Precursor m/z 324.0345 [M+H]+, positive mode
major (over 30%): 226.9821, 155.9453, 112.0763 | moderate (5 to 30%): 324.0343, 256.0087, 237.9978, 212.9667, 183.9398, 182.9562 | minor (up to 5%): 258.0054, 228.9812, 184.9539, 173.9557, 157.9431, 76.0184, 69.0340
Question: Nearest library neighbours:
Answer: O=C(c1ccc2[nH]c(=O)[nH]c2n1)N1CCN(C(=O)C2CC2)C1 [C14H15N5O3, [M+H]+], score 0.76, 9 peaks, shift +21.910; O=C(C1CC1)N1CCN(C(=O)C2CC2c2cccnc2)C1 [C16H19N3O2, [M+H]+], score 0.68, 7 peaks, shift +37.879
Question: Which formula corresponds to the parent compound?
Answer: C13H14BrN3O2
Question: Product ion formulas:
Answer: 256.0087 C9H11BrN3O+, 226.9821 C8H8BrN2O+, 182.9562 C6H4BrN2+, 155.9453 C5H3BrN+, 112.0763 C6H10NO+
Question: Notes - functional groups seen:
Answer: amide; pyridine; aryl bromide
Question: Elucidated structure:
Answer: c1(C(=O)N2CCN(C(=O)C3CC3)C2)ncccc1Br
Question: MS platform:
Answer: Bruker timsTOF Pro 2
Question: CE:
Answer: 20/40/60 eV combined
Question: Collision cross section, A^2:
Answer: 158.7
